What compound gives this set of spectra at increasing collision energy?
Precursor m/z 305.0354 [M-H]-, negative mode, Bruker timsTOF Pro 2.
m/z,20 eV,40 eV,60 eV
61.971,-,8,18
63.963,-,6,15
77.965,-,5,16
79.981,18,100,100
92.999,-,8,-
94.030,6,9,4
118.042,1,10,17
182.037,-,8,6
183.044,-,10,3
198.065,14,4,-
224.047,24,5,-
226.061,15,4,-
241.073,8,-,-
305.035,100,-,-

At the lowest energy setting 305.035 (C12H9N4O4S-) is the base peak; at the highest, 79.981 (H2NO2S-) is.
Interpreted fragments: 226.061 C12H8N3O2-, 224.047 C12H6N3O2-, 118.042 C6H4N3-, 79.981 H2NO2S-, 77.965 NO2S-, 63.963 O2S-, 61.971 NOS-
Formula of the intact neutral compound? C12H10N4O4S
Structure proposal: Cc1oc(-c2nc(-c3ccncc3)no2)cc1S(N)(=O)=O
